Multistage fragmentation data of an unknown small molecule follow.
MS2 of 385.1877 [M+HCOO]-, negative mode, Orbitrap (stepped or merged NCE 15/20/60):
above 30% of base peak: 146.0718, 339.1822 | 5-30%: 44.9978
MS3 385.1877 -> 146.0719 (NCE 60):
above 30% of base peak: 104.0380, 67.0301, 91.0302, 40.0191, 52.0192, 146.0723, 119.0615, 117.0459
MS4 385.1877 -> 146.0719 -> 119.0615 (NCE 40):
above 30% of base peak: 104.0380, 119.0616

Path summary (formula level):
C20H25N4O4- -(C12H17NO4)-> C8H8N3- -(CHN)-> C7H7N2-
{"formula": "C19H24N4O2", "smiles": "Cc1cc(NC(=O)NC2C3CCOC3C23CCCC3)cn2ccnc12"}
